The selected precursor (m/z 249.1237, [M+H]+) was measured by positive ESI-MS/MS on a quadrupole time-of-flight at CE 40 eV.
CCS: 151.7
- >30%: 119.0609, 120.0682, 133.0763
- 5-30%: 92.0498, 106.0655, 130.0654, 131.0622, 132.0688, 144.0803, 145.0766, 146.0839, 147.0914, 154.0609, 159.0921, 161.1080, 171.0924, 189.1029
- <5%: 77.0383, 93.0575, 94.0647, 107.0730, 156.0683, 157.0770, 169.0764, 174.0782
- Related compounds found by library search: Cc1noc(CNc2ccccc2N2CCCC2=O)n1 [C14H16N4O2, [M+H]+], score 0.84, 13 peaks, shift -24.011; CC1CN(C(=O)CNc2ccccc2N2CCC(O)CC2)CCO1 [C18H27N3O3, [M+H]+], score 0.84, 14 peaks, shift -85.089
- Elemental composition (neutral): C13H16N2O3
- Assigned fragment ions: 133.0763 C8H9N2+; 120.0682 C7H8N2+; 119.0609 C7H7N2+
- Rings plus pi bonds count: 7
- Structure, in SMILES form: COCC(=O)Nc1ccccc1N1CCCC1=O
